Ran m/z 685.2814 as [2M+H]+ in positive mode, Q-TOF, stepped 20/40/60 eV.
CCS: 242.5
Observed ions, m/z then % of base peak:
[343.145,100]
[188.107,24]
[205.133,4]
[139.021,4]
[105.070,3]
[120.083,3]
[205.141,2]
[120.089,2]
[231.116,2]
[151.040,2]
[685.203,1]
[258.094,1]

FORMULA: C19H19FN2O3
SMILES: O=C(NCc1ccccc1CN1CCCC1=O)c1c(O)cccc1F
